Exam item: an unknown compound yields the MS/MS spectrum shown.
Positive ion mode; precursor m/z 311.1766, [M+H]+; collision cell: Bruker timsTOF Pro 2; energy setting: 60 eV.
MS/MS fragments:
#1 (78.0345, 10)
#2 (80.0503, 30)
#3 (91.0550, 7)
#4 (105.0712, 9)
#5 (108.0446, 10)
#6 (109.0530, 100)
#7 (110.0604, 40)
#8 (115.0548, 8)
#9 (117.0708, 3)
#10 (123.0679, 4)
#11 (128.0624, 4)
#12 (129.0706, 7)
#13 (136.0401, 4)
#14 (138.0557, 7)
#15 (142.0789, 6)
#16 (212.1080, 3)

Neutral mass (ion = [M+H]+): 311.1766 - 1.0073 = 310.1693 Da.
Mass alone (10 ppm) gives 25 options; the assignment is C19H22N2O2, error +3.9 ppm, RDBE 10.
Breaking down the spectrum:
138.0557 C7H8NO2+, loss of C12H15N
129.0706 C10H9+, loss of C9H14N2O2
115.0548 C9H7+, loss of C10H16N2O2
110.0604 C6H8NO+, loss of C13H15NO
109.0530 C6H7NO+, loss of C13H16NO
108.0446 C6H6NO+, loss of C13H17NO
105.0712 C8H9+, loss of C11H14N2O2
80.0503 C5H6N+, loss of C14H17NO2
78.0345 C5H4N+, loss of C14H19NO2
Compound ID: 1-methyl-4-[2-methyl-4-(2-methylphenyl)pyrrolidine-1-carbonyl]-1,2-dihydropyridin-2-one; molecular formula C19H22N2O2; SMILES Cc1ccccc1C1CC(C)N(C(=O)c2ccn(C)c(=O)c2)C1
